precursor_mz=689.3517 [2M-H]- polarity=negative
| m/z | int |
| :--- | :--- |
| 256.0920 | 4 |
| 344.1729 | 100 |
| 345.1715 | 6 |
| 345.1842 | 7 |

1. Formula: C17H23N5O3
2. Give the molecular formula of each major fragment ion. 344.1729 C17H22N5O3-
3. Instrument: Bruker timsTOF Pro 2
4. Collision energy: stepped 20/40/60 eV
5. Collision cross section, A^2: 256.4
